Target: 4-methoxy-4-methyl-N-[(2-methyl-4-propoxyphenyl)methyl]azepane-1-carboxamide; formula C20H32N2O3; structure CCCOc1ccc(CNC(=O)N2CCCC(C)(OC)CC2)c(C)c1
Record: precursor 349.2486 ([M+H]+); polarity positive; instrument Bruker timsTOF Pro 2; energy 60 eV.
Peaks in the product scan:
m/z, I(rel), label
77.039, 0.11, C6H5+
81.070, 0.02, C6H9+
91.054, 0.08, C7H7+
93.070, 0.04, C7H9+
95.086, 0.09, C7H11+
96.081, 0.04, C6H10N+
102.055, 0.07, 
110.097, 0.04, C7H12N+
121.065, 1.00, C8H9O+
138.092, 0.04, C8H12NO+
Ion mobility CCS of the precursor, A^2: 191.3
